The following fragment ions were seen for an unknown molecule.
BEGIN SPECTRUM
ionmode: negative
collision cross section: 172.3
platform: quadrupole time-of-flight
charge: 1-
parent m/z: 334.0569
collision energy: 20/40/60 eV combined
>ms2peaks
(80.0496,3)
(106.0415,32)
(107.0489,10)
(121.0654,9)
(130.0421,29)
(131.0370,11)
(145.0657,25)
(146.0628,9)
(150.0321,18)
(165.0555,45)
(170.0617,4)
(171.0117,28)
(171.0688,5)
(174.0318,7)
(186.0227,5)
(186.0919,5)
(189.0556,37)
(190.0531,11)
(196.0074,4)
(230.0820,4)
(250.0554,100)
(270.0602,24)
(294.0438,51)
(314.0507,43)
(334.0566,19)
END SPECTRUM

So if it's [M-H]-, the molecule itself is 334.0569 + 1.0073 = 335.0642 Da.
Mass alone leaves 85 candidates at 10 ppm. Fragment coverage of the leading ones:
C13H15F2NO5S +0.8 ppm, 100%
C12H13F3N3O3P -1.5 ppm, 99%
C14H17ClF2NO2P -3.5 ppm, 99%
best_formula=C13H15F2NO5S ppm_error=+0.8 rdbe=6
Interpreting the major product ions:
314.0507 C13H13FNO5S-, loss of hydrogen fluoride (FH)
294.0438 C13H12NO5S-, loss of F2H2
270.0602 C12H13FNO3S-, loss of CHFO2
196.0074 C8H6NO3S-, loss of C5H8F2O2
186.0227 C7H8NO3S-, loss of C6H6F2O2
171.0117 C7H7O3S-, loss of C6H7F2NO2
107.0489 C7H7O-, loss of C6H7F2NO4S
106.0415 C7H6O-, loss of C6H8F2NO4S
Fragment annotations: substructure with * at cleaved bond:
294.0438 *C1(*)CC(C)(NS(=O)(=O)c2ccc(C(=O)O)c(OC)c2)C1
186.0227 *NS(=O)(=O)c1ccc(*)c(OC)c1
171.0117 *c1ccc(S(*)(=O)=O)cc1OC
107.0489 *c1ccc(*)c(OC)c1
It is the C13H15F2NO5S compound drawn as FC1(F)CC(C)(NS(=O)(=O)c2ccc(C(=O)O)c(OC)c2)C1.
